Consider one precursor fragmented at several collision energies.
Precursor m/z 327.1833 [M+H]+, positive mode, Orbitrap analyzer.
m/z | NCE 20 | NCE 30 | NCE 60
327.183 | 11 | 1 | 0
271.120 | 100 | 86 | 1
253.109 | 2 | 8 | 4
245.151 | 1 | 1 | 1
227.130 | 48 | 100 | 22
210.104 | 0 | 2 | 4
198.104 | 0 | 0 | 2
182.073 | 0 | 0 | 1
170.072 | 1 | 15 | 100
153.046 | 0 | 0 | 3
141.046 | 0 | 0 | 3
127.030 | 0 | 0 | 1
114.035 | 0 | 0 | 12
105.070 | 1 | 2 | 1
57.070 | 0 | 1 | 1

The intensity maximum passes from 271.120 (C11H16FN4O3+) at low energy to 170.072 (C7H9FN3O+) at high energy.
1. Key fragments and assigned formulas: 271.120 C11H16FN4O3+, 227.130 C10H16FN4O+, 170.072 C7H9FN3O+
2. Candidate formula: C15H23FN4O3
3. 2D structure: Cc1nc(N(C)CC2CN(C(=O)OC(C)(C)C)C2)[nH]c(=O)c1F
